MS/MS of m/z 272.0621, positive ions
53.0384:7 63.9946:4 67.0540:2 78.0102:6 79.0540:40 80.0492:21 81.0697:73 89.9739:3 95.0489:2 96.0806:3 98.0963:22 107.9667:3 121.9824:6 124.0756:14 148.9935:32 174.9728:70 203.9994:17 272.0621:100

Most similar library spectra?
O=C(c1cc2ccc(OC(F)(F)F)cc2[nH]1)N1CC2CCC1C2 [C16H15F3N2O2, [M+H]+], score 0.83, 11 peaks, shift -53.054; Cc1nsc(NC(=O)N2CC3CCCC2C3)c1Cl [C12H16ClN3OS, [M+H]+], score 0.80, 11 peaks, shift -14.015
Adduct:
[M+H]+
Suggest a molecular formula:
C11H14ClN3OS
Fragment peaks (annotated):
174.9728 C5H4ClN2OS+, 148.9935 C4H6ClN2S+, 98.0963 C6H12N+, 81.0697 C6H9+, 79.0540 C6H7+
Suggested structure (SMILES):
Cc1nsc(NC(=O)N2CC3CCCC32)c1Cl
Instrument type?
Orbitrap ID-X
CE:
NCE 20/30/60 merged
